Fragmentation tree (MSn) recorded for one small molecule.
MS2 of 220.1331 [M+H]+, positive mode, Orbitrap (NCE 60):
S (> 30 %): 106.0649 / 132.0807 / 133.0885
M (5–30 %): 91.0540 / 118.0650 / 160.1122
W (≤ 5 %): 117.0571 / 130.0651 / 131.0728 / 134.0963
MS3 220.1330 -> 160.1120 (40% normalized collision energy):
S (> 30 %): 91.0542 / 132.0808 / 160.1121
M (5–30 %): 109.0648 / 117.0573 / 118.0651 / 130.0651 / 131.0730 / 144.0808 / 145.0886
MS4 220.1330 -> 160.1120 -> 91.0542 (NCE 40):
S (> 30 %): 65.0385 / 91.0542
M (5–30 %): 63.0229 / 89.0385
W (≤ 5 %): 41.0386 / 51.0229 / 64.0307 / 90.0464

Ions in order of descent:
C13H18NO2+ -(C2H4O2)-> C11H14N+ -(C4H7N)-> C7H7+
formula	C13H17NO2
smiles	CC(CC(=O)O)N1CCCc2ccccc21
